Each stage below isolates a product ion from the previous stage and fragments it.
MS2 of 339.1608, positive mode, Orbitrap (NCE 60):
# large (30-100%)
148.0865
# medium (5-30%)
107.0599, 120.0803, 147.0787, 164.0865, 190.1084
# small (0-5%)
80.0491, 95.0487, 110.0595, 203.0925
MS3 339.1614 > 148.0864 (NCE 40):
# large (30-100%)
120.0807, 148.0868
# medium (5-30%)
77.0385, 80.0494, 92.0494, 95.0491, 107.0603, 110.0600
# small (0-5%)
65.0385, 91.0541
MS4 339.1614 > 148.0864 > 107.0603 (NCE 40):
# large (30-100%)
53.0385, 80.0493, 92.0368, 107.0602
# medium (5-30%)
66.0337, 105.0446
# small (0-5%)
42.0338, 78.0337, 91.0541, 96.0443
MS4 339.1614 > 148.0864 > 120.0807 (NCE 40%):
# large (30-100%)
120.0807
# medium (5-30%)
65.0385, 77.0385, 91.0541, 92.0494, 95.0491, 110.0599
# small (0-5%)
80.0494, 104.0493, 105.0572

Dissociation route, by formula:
C19H20FN4O+ -(C11H10FNO)-> C8H10N3+ -(C2H3N)-> C6H7N2+
C19H20FN4O+ -(C11H10FNO)-> C8H10N3+ -(N2)-> C8H10N+
ADDUCT: [M+H]+
FORMULA: C19H19FN4O
SMILES: Cc1cc(C(=O)N2CCc3cc(F)cc(C)c3C2)c2c(C)[nH]nc2n1
